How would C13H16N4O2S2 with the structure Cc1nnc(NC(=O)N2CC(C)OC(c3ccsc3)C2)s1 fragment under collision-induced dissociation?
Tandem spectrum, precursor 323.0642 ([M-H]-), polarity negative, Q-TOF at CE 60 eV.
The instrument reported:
Intense	111.027 [C6H7S-] 123.014 [C6H5NS-] 138.039 [C7H8NS-]
Moderate	110.991 [C5H3OS-] 136.023 [C7H6NS-] 96.004 [C5H4S-] 82.996 [C4H3S-] 98.062 [C5H8NO-] 138.067 250.066 84.976 109.011 [C6H5S-] 80.051 [C5H6N-]
Faint	72.987 114.012 [C3H4N3S-] 164.055 [C9H10NS-] 149.018 [C7H5N2S-] 90.035
CCS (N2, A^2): 181.2
